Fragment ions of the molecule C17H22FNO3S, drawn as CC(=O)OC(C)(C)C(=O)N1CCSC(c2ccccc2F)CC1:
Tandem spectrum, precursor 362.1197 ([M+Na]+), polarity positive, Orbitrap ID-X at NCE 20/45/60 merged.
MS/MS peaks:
88.0215:5 119.0854:7 130.0683:5 135.0606:5 302.0988:14 362.1192:100
